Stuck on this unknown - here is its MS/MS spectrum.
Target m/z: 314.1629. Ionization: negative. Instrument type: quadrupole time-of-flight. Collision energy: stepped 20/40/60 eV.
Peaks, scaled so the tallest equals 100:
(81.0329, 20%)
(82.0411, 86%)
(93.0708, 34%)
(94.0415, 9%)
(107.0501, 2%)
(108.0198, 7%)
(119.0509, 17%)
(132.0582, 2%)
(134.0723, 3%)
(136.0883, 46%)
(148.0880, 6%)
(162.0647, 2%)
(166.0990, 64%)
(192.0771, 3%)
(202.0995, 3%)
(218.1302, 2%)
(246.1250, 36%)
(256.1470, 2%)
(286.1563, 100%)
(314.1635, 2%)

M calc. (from [M-H]-): 314.1629 + 1.0073 = 315.1702 Da
Filtering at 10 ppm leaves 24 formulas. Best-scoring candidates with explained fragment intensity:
C13H22FN5O3 -1.6 ppm, 92%
C16H21N5O2 +2.1 ppm, 100%
C14H26N3O3P -3.2 ppm, 91%
C11H22ClN9 +4.8 ppm, 99%
C14H20F3N5 +9.8 ppm, 96%
C16H21N5O2 explains m/z 256.1470 as C15H18N3O-, a fragment for which C11H22ClN9 has no subformula.
Note: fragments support C16H21N5O2 best. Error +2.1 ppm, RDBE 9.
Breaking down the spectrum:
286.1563 C16H20N3O2-, loss of nitrogen (N2)
246.1250 C13H16N3O2-, loss of C3H4N2
166.0990 C8H12N3O-, loss of C8H8N2O
136.0883 C7H10N3-, loss of C9H10N2O2
119.0509 C8H7O-, loss of C8H13N5O
108.0198 C4H2N3O-, loss of C12H18N2O
94.0415 C4H4N3-, loss of C12H16N2O2
93.0708 C7H9-, loss of C9H11N5O2
82.0411 C3H4N3-, loss of C13H16N2O2
Fragment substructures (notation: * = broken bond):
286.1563 *C(*)(CCC#C)CCC(=O)Nc1ccnn1CC1CCOC1
166.0990 *Nc1ccnn1CC1CCOC1
108.0198 *C(=O)Nc1ccnn1*
94.0415 *Cn1nccc1N*
Our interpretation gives 3-[3-(but-3-yn-1-yl)-3H-diazirin-3-yl]-N-{1-[(oxolan-3-yl)methyl]-1H-pyrazol-5-yl}propanamide (C16H21N5O2): C#CCCC1(CCC(=O)Nc2ccnn2CC2CCOC2)N=N1
